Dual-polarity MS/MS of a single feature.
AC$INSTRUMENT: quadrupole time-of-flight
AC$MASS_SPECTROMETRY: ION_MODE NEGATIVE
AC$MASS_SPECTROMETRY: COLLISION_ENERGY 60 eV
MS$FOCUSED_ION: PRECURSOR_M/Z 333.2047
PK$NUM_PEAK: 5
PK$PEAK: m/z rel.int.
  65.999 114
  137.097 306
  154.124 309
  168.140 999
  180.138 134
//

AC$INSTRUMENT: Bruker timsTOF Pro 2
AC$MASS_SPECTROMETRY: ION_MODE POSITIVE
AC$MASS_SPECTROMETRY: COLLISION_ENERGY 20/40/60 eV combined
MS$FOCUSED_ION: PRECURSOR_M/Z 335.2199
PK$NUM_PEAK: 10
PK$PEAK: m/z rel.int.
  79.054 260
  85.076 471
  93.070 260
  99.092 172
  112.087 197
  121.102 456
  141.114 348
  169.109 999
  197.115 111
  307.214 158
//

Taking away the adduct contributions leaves 334.2120 from 333.2047 as [M-H]-, 334.2126 from 335.2199 as [M+H]+.
Formula	C16H26N6O2
Fragments	from the [M-H]- precursor, 180.138 C11H18NO-; 168.140 C10H18NO-; 154.124 C9H16NO-; 137.097 C9H13O-
Smiles	O=C(CCC1CCCCC1)N1CCN(C(=O)Cn2cnnn2)CC1
